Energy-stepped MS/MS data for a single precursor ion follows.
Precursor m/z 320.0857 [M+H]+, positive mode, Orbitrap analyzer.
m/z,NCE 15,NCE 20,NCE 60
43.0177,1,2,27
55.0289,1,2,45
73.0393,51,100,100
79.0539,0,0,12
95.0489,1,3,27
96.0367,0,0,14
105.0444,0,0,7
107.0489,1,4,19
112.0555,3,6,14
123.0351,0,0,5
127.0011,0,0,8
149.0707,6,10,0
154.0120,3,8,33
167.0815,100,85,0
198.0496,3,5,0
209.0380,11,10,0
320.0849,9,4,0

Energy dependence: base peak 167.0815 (C8H11N2O2+) at low CE -> 73.0393 (C2H5N2O+) at high CE.
FRAGMENTS: 209.0380 C9H9N2O2S+; 167.0815 C8H11N2O2+; 154.0120 C7H5FNS+; 112.0555 C6H7FN+; 107.0489 C7H7O+; 96.0367 C6H5F+; 95.0489 C6H7O+; 79.0539 C6H7+
FORMULA: C15H14FN3O2S
SMILES: O=C(COc1ccccc1)NNC(=S)Nc1ccc(F)cc1
